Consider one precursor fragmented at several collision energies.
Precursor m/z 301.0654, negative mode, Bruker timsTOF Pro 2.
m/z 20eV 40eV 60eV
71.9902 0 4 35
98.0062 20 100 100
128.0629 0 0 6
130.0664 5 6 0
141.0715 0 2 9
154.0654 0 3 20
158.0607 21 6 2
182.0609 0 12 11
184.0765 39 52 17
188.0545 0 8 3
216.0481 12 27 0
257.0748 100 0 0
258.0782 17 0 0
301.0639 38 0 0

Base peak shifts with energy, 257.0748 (C14H13N2OS-) first, then 98.0062 (C4H4NS-) at the top of the ramp.
adduct	[M-H]-
fragments	257.0748 C14H13N2OS-; 216.0481 C12H10NOS-; 158.0607 C10H8NO-; 154.0654 C11H8N-; 98.0062 C4H4NS-
formula	C15H14N2O3S
smiles	Cc1nscc1C(=O)N1Cc2ccccc2CC1C(=O)O
